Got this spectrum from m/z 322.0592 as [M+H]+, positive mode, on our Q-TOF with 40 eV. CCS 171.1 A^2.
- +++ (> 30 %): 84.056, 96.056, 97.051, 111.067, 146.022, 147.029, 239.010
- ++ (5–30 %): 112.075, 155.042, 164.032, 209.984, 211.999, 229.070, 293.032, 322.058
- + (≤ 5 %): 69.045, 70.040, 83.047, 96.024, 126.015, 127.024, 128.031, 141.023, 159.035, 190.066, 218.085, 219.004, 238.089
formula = C10H10F3N5O2S
smiles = n1cc(S(=O)(=O)NCc2nncn2C)ccc1C(F)(F)F
